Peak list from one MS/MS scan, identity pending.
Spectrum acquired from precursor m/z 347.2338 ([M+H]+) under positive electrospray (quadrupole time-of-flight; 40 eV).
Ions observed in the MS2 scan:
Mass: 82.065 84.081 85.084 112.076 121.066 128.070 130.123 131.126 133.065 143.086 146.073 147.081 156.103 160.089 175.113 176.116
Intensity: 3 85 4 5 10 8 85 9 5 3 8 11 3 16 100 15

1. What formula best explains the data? C20H30N2O3
2. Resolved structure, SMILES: c1(OC)ccc2c(c1)CCCC2CNC(=O)N1CCC(COCC)C1
3. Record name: 3-(ethoxymethyl)-N-[(6-methoxy-1,2,3,4-tetrahydronaphthalen-1-yl)methyl]pyrrolidine-1-carboxamide
